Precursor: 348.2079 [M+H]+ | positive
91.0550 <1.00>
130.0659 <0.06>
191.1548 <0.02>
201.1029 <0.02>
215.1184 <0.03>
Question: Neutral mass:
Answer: 347.1998
Question: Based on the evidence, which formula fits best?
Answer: C22H25N3O
Question: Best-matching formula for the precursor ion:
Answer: C22H26N3O+
Question: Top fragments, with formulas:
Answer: 215.1184 C13H15N2O+; 130.0659 C9H8N+; 91.0550 C7H7+
Question: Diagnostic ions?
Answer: 91.0550 = benzyl/tropylium
Question: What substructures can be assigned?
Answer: amide, tertiary amine, nitrile, benzene ring
Question: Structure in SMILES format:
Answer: N#Cc1ccc(CCC(=O)N2CCCN(Cc3ccccc3)CC2)cc1
Question: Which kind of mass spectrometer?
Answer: Bruker timsTOF Pro 2
Question: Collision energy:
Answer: 40 eV
Question: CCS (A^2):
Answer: 180.7
